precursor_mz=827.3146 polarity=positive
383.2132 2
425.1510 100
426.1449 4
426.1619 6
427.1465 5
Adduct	[2M+Na]+
Neutral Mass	402.1613
Formula	C21H26N2O4S
Instrument	Bruker timsTOF Pro 2
Collision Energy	40 eV
Ccs	281.6
